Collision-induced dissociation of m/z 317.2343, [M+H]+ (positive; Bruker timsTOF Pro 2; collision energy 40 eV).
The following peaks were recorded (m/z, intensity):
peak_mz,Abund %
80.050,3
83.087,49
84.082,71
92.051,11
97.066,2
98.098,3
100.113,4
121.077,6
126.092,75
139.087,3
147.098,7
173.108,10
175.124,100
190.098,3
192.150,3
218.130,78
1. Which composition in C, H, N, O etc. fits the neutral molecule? C18H28N4O
2. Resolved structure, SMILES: CC1(C)CCCN1C(=O)NC1CCN(Cc2ccncc2)CC1
